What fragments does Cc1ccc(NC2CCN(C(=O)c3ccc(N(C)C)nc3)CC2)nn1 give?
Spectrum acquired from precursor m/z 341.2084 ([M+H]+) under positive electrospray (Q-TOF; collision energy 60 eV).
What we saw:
79.0430 : 0.10, 80.0504 : 0.06, 93.0581 : 0.08, 94.0662 : 0.61, 106.0534 : 0.12, 121.0770 : 0.13
149.0718 : 1.00
